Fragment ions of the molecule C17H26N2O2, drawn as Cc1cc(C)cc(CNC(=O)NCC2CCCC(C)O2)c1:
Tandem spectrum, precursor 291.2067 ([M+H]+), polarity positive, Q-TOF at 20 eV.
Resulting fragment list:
intense (above 30% of base peak): 130.1232 [C7H16NO+]. moderate (5-30%): 119.0861 [C9H11+]; 291.2072 [C17H27N2O2+]; 113.0965 [C7H13O+]; 95.0861 [C7H11+]. faint (below 5%): 136.1124 [C9H14N+]; 112.1126 [C7H14N+].
Ion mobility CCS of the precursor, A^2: 172.7
